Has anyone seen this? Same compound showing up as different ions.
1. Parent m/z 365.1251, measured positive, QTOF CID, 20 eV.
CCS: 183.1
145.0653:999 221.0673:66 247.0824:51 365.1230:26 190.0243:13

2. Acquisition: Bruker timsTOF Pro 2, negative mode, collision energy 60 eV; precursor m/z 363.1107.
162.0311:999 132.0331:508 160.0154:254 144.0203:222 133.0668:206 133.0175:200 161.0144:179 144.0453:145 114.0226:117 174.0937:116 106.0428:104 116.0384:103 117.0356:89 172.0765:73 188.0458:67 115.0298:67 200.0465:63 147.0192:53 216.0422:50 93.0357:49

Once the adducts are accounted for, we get 364.1178 from 365.1251 as [M+H]+; 364.1180 from 363.1107 as [M-H]-.
Proposed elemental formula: C19H16N4O4
Give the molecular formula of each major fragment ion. from the [M+H]+ precursor, 247.0824 C11H11N4O3+, 221.0673 C9H9N4O3+, 145.0653 C10H9O+
2D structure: CC(c1cc2ccccc2o1)N(C)C(=O)c1n[nH]c2ccc([N+](=O)[O-])cc12
